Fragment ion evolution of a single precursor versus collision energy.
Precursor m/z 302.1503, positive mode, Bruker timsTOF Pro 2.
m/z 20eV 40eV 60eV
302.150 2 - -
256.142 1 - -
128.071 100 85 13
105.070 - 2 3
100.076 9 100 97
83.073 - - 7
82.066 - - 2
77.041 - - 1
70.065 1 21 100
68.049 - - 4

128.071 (C6H10NO2+) dominates at low energy and 70.065 (C4H8N+) at high energy.
ADDUCT: [M+H]+
FORMULA: C16H19N3O3
SMILES: c1cccc(C)c1Cc1noc(CN2CCCC2C(=O)O)n1
